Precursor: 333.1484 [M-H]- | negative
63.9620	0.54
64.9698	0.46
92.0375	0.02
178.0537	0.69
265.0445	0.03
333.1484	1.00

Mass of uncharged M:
334.1562
Candidate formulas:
C16H23N4O2P (-0.6 ppm), C14H26N2O5S (-1.7 ppm), C15H27FN2OS2 (+2.4 ppm), C12H23ClF4N4 (+2.8 ppm), C13H24FN4O3P (-4.0 ppm); 24 CHNOPSFCl formulas within 5 ppm
What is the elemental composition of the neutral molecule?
C14H26N2O5S
Main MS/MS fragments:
178.0537 C6H12NO3S-, 64.9698 HO2S-, 63.9620 O2S-
Unsaturation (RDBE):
3
Can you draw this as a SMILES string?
CC1(C)CCN(S(=O)(=O)N2CCOC(C)(C)C2)C(C(=O)O)C1
Instrument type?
Orbitrap ID-X
CE:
stepped or merged NCE 20/30/45/60
